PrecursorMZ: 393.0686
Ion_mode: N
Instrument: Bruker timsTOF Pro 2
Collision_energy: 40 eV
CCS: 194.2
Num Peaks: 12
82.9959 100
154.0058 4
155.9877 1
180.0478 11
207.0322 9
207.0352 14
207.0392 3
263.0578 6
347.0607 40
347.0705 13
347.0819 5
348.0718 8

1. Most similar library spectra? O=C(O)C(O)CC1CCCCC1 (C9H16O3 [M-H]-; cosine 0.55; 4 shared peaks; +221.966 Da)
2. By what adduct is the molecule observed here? [M+HCOO]-
3. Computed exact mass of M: 348.0699
4. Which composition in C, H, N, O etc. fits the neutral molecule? C17H17ClN2O2S
5. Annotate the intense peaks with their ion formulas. 348.0718 C17H17ClN2O2S-, 347.0607 C17H16ClN2O2S-, 263.0578 C13H12ClN2O2-, 207.0322 C10H8ClN2O-, 180.0478 C9H10NOS-, 154.0058 C7H5ClNO-, 82.9959 C4H3S-
6. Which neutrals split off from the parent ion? CH2O2 (formic acid from the adduct) to 347.0607
7. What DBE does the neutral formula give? 10
8. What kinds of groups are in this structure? amide; benzene ring; piperidine; thiophene; aryl chloride
9. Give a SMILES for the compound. C(=O)(c1cccc(Cl)c1)N1CCC(NC(=O)c2ccsc2)CC1
